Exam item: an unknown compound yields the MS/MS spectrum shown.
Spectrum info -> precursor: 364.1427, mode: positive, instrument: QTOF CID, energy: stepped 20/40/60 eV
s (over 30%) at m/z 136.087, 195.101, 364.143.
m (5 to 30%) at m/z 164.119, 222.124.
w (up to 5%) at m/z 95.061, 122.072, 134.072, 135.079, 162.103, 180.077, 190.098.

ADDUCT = [M+H]+
FORMULA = C18H22ClN3O3
SMILES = COC(=O)C1CCc2nnc(CCCOc3ccc(Cl)cc3C)n2C1
